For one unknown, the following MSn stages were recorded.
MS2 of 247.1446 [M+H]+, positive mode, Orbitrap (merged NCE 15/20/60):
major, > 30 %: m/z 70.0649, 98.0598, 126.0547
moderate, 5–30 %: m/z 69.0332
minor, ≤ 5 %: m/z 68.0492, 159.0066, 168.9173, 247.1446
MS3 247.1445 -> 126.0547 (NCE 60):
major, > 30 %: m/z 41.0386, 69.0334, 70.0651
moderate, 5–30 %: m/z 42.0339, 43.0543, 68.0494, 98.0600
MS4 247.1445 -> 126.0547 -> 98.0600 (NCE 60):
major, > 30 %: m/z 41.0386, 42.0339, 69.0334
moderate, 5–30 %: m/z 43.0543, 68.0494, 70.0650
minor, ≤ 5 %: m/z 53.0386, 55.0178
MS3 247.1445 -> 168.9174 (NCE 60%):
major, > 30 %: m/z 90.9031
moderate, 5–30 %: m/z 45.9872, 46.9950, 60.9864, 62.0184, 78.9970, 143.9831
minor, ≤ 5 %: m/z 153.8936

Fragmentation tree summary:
C14H19N2O2+ -(C8H11N)-> C6H8NO2+ -(CO)-> C5H8NO+
- State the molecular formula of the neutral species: C14H18N2O2
- Report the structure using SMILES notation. Cc1cccc(C)c1NC(=O)CN1CCCC1=O
- Name: Nefiracetam
